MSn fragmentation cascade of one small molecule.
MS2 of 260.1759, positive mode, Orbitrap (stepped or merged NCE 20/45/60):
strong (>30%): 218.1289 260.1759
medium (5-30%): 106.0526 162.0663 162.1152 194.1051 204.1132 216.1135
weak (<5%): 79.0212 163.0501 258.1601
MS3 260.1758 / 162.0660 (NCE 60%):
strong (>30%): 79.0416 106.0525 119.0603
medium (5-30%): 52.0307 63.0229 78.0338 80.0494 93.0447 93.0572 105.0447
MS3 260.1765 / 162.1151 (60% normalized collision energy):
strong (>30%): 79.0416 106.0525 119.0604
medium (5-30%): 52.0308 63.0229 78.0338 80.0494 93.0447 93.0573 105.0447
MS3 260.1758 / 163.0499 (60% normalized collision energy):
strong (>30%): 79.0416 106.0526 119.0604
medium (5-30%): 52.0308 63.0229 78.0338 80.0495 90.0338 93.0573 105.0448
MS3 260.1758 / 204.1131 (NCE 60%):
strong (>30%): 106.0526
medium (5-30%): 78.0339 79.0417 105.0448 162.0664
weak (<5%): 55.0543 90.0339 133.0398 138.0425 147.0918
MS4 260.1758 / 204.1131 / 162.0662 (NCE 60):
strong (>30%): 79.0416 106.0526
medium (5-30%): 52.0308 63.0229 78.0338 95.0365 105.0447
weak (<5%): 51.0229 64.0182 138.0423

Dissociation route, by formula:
C15H22N3O+, minus C7H14 gives C8H8N3O+
C15H22N3O+, minus C5H8NO gives C10H14N2+
C15H22N3O+, minus C4H8 gives C11H14N3O+, minus C3H6 gives C8H8N3O+
1. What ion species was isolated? [M+H]+
2. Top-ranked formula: C15H21N3O
3. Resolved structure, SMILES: CC1CN(C(=O)c2ccnc(N3CCC(C)C3)c2)C1
